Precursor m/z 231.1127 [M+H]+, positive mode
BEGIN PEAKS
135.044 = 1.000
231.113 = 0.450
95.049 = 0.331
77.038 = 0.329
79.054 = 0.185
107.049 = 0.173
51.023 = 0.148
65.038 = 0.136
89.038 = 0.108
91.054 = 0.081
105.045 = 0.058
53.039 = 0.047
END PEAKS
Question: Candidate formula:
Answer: C13H14N2O2
Question: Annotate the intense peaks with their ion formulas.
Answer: 135.044 C8H7O2+; 107.049 C7H7O+; 95.049 C6H7O+; 79.054 C6H7+; 77.038 C6H5+
Question: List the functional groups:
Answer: carboxylic acid, benzene ring, pyrazole
Question: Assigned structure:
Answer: c1(C)cc(C)n(Cc2cccc(C(=O)O)c2)n1
Question: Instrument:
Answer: Orbitrap ID-X, MSn scans merged into one pseudo-MS2
Question: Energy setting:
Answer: NCE 20/30/40/60 merged
